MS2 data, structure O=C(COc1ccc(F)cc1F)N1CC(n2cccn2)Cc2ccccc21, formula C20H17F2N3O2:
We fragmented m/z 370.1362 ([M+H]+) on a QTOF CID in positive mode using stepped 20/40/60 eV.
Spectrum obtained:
  95.0293: 131 (C6H4F+)
  113.0200: 165 (C6H3F2+)
  115.0357: 203 (C6H5F2+)
  115.0542: 33 (C9H7+)
  117.0575: 107 (C8H7N+)
  117.0702: 67 (C9H9+)
  130.0656: 999 (C9H8N+)
  132.0811: 410 (C9H10N+)
  143.0307: 393 (C7H5F2O+)
  143.0734: 61 (C10H9N+)
  144.0812: 555 (C10H10N+)
  172.0763: 615
  173.0829: 344 (C11H11NO+)
  274.1041: 163 (C16H14F2NO+)
  302.0993: 594 (C17H14F2NO2+)
  370.1371: 986 (C20H18F2N3O2+)
CCS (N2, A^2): 177.8
